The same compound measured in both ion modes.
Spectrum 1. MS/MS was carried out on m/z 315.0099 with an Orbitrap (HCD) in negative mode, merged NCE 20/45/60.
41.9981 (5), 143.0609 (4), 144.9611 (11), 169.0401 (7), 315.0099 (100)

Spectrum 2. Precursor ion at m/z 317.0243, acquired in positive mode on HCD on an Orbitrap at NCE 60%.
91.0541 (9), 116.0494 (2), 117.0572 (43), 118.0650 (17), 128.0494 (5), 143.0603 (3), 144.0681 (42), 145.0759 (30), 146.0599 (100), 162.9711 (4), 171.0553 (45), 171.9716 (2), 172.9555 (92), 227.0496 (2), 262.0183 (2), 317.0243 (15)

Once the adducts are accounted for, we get 316.0172 from 315.0099 as [M-H]-, 316.0170 from 317.0243 as [M+H]+.
{"formula": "C16H10Cl2N2O", "fragments": "from the [M-H]- precursor, 169.0401 C10H5N2O-, 144.9611 C6H3Cl2-, 143.0609 C9H7N2-, 41.9981 CNO-", "smiles": "O=C(Nc1cnc2ccccc2c1)c1ccc(Cl)c(Cl)c1"}
